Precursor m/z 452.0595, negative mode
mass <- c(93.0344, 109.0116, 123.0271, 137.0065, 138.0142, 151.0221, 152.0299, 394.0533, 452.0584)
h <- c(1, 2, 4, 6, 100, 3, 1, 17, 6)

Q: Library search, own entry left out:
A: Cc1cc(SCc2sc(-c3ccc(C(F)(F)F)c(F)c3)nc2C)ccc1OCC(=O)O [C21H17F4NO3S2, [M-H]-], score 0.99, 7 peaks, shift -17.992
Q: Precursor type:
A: [M-H]-
Q: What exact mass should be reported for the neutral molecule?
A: 453.0680
Q: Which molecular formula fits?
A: C21H18F3NO3S2
Q: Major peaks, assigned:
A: 138.0142 C7H6OS-; 137.0065 C7H5OS-; 123.0271 C7H7S-
Q: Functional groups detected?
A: carboxylic acid; thioether; benzene ring; thiazole; trifluoromethyl
Q: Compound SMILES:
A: Cc1cc(SCc2sc(-c3ccc(C(F)(F)F)cc3)nc2C)ccc1OCC(=O)O
Q: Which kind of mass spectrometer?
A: Orbitrap ID-X, MSn scans merged into one pseudo-MS2
Q: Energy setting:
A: merged NCE 20/30/40/60
